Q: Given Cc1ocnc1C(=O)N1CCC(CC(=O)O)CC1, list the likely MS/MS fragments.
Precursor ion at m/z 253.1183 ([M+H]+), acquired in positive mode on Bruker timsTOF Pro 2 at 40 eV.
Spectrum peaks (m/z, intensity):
"68.0134","13"|"82.0656","7"|"110.0244","100"
